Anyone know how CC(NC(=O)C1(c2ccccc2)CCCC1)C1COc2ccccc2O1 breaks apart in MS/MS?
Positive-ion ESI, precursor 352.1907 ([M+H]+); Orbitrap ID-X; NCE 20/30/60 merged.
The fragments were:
strong (>30%): 91.0538 [C7H7+] 145.1006 [C11H13+]
medium (5-30%): 67.0538 [C5H7+] 352.1903 [C22H26NO3+]
weak (<5%): 121.0279 [C7H5O2+] 180.1014 [C10H14NO2+]
